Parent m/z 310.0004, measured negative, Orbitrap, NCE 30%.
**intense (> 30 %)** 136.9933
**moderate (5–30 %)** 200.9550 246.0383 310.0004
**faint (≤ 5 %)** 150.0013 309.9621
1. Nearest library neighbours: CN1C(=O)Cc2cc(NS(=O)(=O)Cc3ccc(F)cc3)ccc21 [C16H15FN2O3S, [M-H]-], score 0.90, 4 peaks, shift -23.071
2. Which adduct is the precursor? [M-H]-
3. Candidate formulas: C16H9NO2S2 (+0.7 ppm), C13H10FNO3S2 (-3.0 ppm), C15H5NO7 (+3.5 ppm), C11H4F3N5OS (-3.8 ppm), C13H7F2NO4S (+4.2 ppm); 39 CHNOPSFCl formulas within 5 ppm
4. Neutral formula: C13H10FNO3S2
5. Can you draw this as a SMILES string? O=C1CS(=O)(=O)N(Cc2cccc(F)c2)c2ccsc21
